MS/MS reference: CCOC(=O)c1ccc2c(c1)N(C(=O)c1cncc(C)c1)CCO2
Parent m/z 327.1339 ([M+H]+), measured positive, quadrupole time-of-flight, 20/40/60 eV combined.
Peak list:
1) (92.050,349)
2) (120.045,405)
3) (133.053,34)
4) (253.097,54)
5) (281.093,1000)
6) (327.135,230)
Ion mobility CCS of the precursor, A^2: 178.5
